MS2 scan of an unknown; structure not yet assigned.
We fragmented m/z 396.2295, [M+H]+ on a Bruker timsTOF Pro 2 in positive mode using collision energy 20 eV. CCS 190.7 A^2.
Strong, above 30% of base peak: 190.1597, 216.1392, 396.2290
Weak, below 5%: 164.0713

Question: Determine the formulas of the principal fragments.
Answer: 216.1392 C14H18NO+, 190.1597 C13H20N+, 164.0713 C9H10NO2+
Question: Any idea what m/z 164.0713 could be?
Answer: C9H10NO2+
Question: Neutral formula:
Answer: C23H29N3O3
Question: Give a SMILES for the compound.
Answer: c1c(CNC(=O)N2CCCC(C)(c3ccccc3)CC2)cccc1OCC(N)=O
Question: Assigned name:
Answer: N-{[3-(carbamoylmethoxy)phenyl]methyl}-4-methyl-4-phenylazepane-1-carboxamide
